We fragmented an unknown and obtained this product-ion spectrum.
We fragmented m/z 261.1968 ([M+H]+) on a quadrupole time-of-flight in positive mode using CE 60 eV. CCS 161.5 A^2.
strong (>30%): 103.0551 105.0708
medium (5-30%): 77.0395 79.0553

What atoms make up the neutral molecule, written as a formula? C16H24N2O
Molecular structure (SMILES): CC(N)C(=O)N(CCc1ccccc1)C1CCCC1
